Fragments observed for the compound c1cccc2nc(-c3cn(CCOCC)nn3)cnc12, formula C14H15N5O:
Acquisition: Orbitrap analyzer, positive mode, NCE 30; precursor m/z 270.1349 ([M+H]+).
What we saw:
170.0714 [999]; 45.0335 [661] <C2H5O+>; 270.1351 [178] <C14H16N5O+>; 169.0634 [154]; 73.0647 [145] <C4H9O+>; 196.0870 [125]; 213.0898 [123]; 142.1226 [76]; 143.0604 [73]; 183.0794 [68]; 184.0870 [60]; 145.0760 [49]
